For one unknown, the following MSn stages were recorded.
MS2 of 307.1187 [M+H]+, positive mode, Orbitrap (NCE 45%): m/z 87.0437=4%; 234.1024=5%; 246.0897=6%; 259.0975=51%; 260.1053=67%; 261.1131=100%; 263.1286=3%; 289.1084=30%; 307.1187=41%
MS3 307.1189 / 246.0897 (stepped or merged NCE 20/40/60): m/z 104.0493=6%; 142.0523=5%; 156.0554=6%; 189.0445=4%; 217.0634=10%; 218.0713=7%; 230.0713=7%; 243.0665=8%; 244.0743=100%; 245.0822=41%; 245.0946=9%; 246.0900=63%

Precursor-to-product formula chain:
C17H15N4O2+, minus C2H5O2 gives C15H10N4+
1. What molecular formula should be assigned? C17H14N4O2
2. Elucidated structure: N(c1nccc(-c2cccnc2)n1)c1cc(C(=O)O)ccc1C
